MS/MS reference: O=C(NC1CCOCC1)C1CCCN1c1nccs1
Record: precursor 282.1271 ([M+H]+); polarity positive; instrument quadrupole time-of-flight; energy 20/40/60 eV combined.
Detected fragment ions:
> 30 %:
153.049
5–30 %:
282.128; 181.044; 111.002; 155.045
≤ 5 %:
138.025; 126.038; 86.006; 136.022
CCS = 165.5
